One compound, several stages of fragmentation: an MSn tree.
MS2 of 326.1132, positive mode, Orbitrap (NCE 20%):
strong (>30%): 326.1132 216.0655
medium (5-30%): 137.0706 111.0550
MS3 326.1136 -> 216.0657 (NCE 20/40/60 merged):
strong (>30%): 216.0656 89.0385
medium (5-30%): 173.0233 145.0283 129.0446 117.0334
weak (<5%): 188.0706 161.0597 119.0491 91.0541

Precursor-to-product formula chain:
C17H16N3O4+ -(C5H6N2O)-> C12H10NO3+
{"adduct": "[M+H]+", "formula": "C17H15N3O4", "smiles": "O=c1ccc(C)nn1CCNC(=O)c1cc(=O)c2ccccc2o1"}
